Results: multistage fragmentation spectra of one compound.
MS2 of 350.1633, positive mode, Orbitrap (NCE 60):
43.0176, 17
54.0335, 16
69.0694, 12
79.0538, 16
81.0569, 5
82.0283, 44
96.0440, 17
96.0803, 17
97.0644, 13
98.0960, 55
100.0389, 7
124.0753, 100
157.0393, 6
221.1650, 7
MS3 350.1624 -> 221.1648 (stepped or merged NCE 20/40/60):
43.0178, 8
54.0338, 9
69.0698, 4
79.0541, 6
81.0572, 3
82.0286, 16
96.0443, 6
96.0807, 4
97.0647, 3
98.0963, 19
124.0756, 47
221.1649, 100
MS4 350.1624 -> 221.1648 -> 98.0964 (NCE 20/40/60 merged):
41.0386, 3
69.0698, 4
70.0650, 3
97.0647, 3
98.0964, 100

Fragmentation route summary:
C18H25ClN3O2+ -(C5H4ClNO)-> C13H21N2O+ -(C7H9NO)-> C6H12N+
Question: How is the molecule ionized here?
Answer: [M+H]+
Question: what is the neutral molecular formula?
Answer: C18H24ClN3O2
Question: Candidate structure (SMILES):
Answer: c1nccc(OCC2CCN(Cc3ncoc3C(C)C)CC2)c1Cl
